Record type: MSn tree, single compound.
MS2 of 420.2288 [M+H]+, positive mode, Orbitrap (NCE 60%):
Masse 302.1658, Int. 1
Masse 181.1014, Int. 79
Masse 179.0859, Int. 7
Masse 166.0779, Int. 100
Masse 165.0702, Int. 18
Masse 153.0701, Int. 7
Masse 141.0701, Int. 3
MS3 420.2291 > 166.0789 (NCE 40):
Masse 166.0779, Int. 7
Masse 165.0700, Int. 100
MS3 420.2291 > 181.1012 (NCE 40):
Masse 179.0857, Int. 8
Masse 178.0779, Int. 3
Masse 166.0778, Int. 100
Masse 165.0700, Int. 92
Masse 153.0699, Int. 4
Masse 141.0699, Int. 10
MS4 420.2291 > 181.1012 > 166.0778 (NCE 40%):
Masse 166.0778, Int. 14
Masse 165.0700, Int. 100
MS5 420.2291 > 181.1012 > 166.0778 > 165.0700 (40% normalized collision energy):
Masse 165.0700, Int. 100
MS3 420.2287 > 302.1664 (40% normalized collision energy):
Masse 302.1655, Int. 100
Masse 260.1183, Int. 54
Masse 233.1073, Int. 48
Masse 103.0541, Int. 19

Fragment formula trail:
C25H30N3O3+ -(C12H20N3O3)-> C13H10+
C25H30N3O3+ -(C11H17N3O3)-> C14H13+ -(CH3)-> C13H10+ -(H)-> C13H9+
Q: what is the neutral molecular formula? C25H29N3O3. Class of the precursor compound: Benzene and substituted derivatives / Biphenyls and derivatives. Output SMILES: COc1nc(OCc2cccc(-c3ccccc3)c2C)ccc1CNCCNC(C)=O.
